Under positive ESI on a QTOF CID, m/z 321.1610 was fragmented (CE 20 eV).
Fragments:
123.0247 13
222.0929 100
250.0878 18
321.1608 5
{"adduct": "[M+H]+", "precursor_ion": "C17H22FN2O3+", "fragments": "250.0878 C13H13FNO3+, 222.0929 C12H13FNO2+, 123.0247 C7H4FO+", "neutral_losses": "C4H9N (pyrrolidine) to 250.0878", "formula": "C17H21FN2O3", "rdbe": "8", "name": "(2S,4S)-1-(2-fluorobenzoyl)-4-methoxy-2-(pyrrolidine-1-carbonyl)pyrrolidine", "smiles": "COC1CC(C(=O)N2CCCC2)N(C(=O)c2ccccc2F)C1"}
